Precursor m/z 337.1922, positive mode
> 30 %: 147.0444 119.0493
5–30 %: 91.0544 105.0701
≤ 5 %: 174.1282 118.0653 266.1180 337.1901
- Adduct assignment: [M+H]+
- Monoisotopic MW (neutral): 336.1838
- Based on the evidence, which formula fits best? C21H24N2O2
- Assign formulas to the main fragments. 147.0444 C9H7O2+; 119.0493 C8H7O+; 91.0544 C7H7+
- Contained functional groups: amide; tertiary amine; benzene ring; pyrrolidine
- Structure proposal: c1(C(=O)NCc2ccccc2CN2CCCC2)ccc2c(c1)COC2
- Instrument: Bruker timsTOF Pro 2
- CE: 40 eV
- CCS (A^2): 185.8
